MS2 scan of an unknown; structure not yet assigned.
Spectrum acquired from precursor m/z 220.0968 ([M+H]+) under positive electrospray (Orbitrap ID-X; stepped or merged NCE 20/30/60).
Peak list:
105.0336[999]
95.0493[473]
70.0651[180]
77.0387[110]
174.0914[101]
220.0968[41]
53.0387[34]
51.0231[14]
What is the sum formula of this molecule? C12H13NO3. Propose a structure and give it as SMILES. O=C(O)C1CCCN1C(=O)c1ccccc1.
